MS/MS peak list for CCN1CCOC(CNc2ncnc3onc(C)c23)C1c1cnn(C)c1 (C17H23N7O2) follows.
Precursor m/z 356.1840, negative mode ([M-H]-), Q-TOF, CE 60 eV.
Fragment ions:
strong (30-100%) at m/z 148.039,161.047.
medium (5-30%) at m/z 91.031,106.041,120.020,134.035,147.031,149.047,163.062,251.069,253.086,267.100.
Collision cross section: 182.3
